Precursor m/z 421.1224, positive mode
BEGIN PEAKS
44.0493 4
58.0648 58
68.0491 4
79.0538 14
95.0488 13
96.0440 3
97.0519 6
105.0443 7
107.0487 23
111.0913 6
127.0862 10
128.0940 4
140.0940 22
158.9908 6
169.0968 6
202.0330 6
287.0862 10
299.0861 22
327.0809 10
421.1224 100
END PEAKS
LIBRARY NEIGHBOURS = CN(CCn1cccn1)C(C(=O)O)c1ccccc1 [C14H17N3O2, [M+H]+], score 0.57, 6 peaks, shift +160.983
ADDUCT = [M+H]+
FORMULA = C20H21FN2O5S
FRAGMENTS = 140.0940 C7H12N2O+, 107.0487 C7H7O+, 58.0648 C3H8N+
GROUPS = amide; sulfonamide; benzene ring; morpholine; aryl fluoride
SMILES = O=C(COc1ccccc1)N1CC2CN(S(=O)(=O)c3ccc(F)cc3)CC(C1)O2
INSTRUMENT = Orbitrap ID-X
COLLISION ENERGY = stepped or merged NCE 20/45/60
